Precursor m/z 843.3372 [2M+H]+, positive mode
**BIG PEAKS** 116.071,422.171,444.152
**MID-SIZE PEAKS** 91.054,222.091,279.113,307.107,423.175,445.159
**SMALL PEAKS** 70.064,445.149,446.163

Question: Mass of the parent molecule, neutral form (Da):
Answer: 421.1638
Question: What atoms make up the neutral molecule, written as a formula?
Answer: C23H23N3O5
Question: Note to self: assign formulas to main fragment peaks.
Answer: 422.171 C23H24N3O5+; 116.071 C5H10NO2+; 91.054 C7H7+
Question: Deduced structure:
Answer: c1ccc(CN2C(=O)c3ccccc3C2C(=O)NCC(=O)N2CCCC2C(=O)O)cc1
Question: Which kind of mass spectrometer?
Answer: Bruker timsTOF Pro 2
Question: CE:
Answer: stepped 20/40/60 eV
Question: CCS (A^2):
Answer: 280.7
